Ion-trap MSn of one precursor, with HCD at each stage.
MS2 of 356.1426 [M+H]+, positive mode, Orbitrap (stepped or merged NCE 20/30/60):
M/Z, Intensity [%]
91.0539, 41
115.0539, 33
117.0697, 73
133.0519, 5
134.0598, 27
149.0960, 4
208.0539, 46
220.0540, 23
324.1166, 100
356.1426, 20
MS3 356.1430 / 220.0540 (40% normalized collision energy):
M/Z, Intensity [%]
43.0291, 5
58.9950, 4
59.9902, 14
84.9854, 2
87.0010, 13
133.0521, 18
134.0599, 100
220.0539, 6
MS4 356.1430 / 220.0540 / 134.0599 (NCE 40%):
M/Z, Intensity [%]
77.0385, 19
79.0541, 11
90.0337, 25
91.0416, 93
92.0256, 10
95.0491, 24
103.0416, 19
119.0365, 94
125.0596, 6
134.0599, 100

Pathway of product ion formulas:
C19H22N3O2S+, minus C9H12O gives C10H10N3OS+
- Chemical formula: C19H21N3O2S
- Best-matching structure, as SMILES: COc1ccc(-c2nc(SCC(Cc3ccccc3)OC)n[nH]2)cc1
